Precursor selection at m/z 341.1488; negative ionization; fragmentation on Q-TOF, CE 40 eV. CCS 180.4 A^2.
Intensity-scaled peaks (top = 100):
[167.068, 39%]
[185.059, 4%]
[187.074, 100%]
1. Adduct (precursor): [M-H]-
2. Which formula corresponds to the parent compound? C17H21F3N2O2
3. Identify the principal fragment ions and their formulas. 187.074 C10H10F3-, 185.059 C10H8F3-, 167.068 C10H9F2-
4. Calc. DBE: 7
5. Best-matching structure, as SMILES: CC(C)(C(=O)NCCNC(=O)C1CC1)c1cccc(C(F)(F)F)c1
